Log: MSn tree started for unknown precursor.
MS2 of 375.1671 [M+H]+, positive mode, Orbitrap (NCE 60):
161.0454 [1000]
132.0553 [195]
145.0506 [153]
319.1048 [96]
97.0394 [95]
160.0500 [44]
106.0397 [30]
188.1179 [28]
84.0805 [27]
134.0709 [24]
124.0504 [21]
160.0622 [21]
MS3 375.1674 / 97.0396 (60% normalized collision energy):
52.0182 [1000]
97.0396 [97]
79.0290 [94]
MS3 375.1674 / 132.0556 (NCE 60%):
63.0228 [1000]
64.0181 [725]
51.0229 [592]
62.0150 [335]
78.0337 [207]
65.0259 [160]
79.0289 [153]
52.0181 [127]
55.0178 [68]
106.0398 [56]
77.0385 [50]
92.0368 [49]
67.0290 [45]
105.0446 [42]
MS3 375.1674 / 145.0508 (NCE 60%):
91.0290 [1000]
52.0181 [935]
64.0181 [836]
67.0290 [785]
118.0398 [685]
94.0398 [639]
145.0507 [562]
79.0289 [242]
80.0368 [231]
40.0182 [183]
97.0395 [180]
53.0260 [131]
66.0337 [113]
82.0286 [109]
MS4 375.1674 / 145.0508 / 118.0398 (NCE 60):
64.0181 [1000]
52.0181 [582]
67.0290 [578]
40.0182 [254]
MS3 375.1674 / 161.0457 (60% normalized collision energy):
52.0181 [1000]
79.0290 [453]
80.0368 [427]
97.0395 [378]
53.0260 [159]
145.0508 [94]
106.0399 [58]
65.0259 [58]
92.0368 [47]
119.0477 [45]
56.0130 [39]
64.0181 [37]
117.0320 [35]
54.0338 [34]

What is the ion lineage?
C19H19N8O+, minus C12H13N5O gives C7H6N3+
Question: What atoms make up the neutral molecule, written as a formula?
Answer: C19H18N8O
Question: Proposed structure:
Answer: c1c(C)nc2c(cnn2C(C)CC)c1-c1nc(-c2cnc3cnccn23)no1
